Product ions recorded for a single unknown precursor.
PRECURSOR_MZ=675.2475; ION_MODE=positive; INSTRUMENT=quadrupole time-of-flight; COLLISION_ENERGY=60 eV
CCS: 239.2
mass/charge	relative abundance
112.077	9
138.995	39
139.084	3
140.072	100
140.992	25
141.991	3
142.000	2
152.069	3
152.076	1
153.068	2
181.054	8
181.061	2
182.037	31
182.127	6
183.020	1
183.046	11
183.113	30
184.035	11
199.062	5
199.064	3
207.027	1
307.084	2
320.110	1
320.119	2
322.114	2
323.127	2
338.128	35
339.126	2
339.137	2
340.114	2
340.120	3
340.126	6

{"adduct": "[2M+H]+", "formula": "C16H20ClN3O3", "smiles": "CN1CCC(C(=O)NCCNC(=O)c2ccccc2Cl)CC1=O"}
